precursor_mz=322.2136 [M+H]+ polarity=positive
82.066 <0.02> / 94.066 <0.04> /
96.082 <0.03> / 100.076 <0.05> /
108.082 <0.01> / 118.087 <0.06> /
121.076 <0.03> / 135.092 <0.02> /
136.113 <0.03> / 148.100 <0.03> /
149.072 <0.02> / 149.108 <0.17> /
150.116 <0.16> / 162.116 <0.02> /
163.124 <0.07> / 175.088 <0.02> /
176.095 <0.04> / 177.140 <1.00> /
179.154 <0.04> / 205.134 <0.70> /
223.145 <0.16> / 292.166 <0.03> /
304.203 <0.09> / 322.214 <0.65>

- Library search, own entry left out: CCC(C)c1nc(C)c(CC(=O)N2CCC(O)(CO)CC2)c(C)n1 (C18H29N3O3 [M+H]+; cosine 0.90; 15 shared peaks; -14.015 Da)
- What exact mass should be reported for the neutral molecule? 321.2052
- Molecular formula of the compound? C17H27N3O3
- Which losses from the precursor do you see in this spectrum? H2O (water) to 304.203
- Assigned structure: CCC(C)c1nc(C)c(CC(=O)N2CC(O)CC2CO)c(C)n1
- Which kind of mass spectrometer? Bruker timsTOF Pro 2
- CE: 40 eV
- Collision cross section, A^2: 183.5
